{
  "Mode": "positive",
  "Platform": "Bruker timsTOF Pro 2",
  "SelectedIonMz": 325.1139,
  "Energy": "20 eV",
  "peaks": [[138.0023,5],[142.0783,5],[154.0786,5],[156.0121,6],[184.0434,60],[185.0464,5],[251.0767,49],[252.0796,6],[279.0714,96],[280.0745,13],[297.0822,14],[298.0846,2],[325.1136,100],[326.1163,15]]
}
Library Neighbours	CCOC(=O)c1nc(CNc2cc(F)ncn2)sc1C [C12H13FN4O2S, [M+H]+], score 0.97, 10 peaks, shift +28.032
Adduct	[M+H]+
Formula	C14H17FN4O2S
Fragments	279.0714 C12H12FN4OS+, 251.0767 C11H12FN4S+, 184.0434 C8H10NO2S+
Smiles	CCOC(=O)c1nc(CNc2ncnc(CC)c2F)sc1C
